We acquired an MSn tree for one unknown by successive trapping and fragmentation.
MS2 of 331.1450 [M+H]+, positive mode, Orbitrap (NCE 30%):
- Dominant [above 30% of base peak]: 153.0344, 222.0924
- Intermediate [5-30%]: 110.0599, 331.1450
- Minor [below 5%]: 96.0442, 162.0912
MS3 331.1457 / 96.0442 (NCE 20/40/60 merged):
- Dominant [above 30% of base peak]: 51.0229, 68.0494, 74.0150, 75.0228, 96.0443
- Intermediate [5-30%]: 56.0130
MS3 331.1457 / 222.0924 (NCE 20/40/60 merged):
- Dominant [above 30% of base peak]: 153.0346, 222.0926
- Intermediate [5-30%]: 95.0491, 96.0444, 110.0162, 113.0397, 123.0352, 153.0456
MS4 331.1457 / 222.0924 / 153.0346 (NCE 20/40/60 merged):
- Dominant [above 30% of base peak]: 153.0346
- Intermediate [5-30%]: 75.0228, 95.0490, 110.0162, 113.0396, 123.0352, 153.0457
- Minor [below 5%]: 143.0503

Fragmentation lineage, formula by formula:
C18H20FN2O3+, minus C13H14FNO2 gives C5H6NO+
C18H20FN2O3+, minus C6H7NO gives C12H13FNO2+, minus C4H7N gives C8H6FO2+
1. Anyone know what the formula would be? C18H19FN2O3
2. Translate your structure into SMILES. c1c(C(=O)N2CCC(Oc3ccc(C)cn3)C2)ccc(OC)c1F
